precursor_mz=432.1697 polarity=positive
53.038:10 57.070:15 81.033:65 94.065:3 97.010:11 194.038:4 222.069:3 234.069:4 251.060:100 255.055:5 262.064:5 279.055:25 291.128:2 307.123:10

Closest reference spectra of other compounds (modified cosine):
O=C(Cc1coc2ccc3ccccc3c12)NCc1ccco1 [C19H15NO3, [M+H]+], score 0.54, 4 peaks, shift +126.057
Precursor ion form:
[M+H]+
Identify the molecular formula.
C20H25N5O4S
Which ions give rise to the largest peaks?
307.123 C14H19N4O2S+; 279.055 C11H11N4O3S+; 262.064 C12H12N3O2S+; 251.060 C10H11N4O2S+; 94.065 C6H8N+; 81.033 C5H5O+; 57.070 C4H9+; 53.038 C4H5+
Substructure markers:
57.070 = butyl cation
Candidate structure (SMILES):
Cn1c(=O)c2c(SCC(=O)NCc3ccco3)nc(CC(C)(C)C)nc2n(C)c1=O
Instrument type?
Orbitrap ID-X
Which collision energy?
NCE 60%
